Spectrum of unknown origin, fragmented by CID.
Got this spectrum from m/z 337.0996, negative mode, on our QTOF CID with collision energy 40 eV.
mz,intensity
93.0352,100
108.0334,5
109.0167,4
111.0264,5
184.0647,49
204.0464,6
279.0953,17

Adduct [M-H]- -> M = 337.0996 + 1.0073 = 338.1069 Da
Neutral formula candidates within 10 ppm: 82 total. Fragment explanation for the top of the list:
C10H17F2N6O3P +0.3 ppm, 100%
C13H23ClN2O4S +0.5 ppm, 100%
C19H15FN2O3 +0.6 ppm, 100%
C16H16F2N2O4 -2.8 ppm, 100%
C11H22N4O4S2 -4.1 ppm, 100%
NOTE: C19H15FN2O3 and C16H16F2N2O4 tie on coverage -> reporting C19H15FN2O3 (+0.6 ppm, RDBE 13)
What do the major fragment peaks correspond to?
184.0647 C11H8N2O-, loss of C8H6FO2
111.0264 C6H4FO-, loss of C13H10N2O2
108.0334 C5H4N2O-, loss of C14H10FO2
Fragments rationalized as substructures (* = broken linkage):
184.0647 *Nc1ccc(Oc2ccc(*)cc2)nc1
111.0264 *Oc1ccc(F)cc1
108.0334 *Nc1ccc(O*)nc1
Answer: C19H15FN2O3, O=C(COc1ccccc1)Nc1ccc(Oc2ccc(F)cc2)nc1
